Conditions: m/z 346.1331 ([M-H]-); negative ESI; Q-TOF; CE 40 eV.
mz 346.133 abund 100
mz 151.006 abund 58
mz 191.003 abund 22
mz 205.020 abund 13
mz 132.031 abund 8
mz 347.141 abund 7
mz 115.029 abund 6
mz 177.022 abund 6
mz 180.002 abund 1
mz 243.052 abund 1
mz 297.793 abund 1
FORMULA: C18H22ClN3O2
PRECURSOR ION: C18H21ClN3O2-
SMILES: N#Cc1ccc(NC(=O)CCN2CCOCC23CCCC3)cc1Cl
